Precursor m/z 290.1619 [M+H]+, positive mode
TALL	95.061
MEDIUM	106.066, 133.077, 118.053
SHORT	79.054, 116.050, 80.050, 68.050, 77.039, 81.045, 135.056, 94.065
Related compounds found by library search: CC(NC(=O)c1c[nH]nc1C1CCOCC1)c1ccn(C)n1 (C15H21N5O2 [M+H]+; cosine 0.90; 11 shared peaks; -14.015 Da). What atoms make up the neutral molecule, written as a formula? C14H19N5O2. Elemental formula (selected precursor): C14H20N5O2+. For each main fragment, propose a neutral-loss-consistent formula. 133.077 C8H9N2+; 118.053 C7H6N2+; 116.050 C8H6N+; 106.066 C7H8N+; 95.061 C5H7N2+; 80.050 C5H6N+. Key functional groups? amide; pyrazole. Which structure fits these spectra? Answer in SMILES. CC(NC(=O)c1c[nH]nc1C1CCOCC1)c1cn[nH]c1. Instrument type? Bruker timsTOF Pro 2. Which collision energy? 60 eV. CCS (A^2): 169.8.
